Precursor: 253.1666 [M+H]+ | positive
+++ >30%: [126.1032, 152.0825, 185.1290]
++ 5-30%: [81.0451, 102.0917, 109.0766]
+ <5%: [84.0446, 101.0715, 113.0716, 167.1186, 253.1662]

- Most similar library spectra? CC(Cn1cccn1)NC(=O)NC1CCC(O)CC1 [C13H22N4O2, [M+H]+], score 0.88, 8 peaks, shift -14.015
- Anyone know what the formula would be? C12H20N4O2
- Formula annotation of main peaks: 185.1290 C9H17N2O2+; 152.0825 C7H10N3O+; 126.1032 C6H12N3+; 109.0766 C6H9N2+; 102.0917 C5H12NO+
- Functional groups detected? urea, pyrazole
- Suggested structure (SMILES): CC(Cn1cccn1)NC(=O)NCC1CCOC1
- Identified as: 1-[(oxolan-3-yl)methyl]-3-[1-(1H-pyrazol-1-yl)propan-2-yl]urea
- Instrument: Bruker timsTOF Pro 2
- Which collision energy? stepped 20/40/60 eV
- Collision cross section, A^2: 156.5
